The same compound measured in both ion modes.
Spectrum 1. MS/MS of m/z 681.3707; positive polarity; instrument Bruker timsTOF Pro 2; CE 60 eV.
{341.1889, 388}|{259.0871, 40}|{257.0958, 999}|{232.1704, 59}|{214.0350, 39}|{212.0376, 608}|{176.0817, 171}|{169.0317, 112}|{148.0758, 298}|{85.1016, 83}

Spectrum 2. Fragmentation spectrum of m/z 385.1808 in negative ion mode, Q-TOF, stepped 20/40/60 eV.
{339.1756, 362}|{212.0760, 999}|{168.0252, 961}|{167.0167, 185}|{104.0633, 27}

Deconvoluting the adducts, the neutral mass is 340.1817 from 681.3707 as [2M+H]+, 340.1826 from 385.1808 as [M+HCOO]-.
{"formula": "C17H28N2O3S", "fragments": "from the [2M+H]+ precursor, 341.1889 C17H29N2O3S+; 257.0958 C11H17N2O3S+; 212.0376 C9H10NO3S+; 169.0317 C8H9O2S+; 148.0758 C9H10NO+", "smiles": "CC(C(=O)NC(C)C(C)(C)C)c1ccc(S(=O)(=O)N(C)C)cc1"}
